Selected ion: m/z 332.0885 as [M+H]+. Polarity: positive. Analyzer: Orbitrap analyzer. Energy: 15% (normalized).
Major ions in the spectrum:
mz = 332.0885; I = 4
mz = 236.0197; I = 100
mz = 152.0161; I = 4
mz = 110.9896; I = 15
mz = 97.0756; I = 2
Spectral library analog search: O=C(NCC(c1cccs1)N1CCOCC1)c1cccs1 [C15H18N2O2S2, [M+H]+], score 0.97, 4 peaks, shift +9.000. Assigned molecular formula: C16H17N3OS2. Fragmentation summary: 236.0197 C11H10NOS2+, 152.0161 C7H6NOS+, 110.9896 C5H3OS+. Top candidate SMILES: Cc1cc(C)n(C(CNC(=O)c2cccs2)c2cccs2)n1.
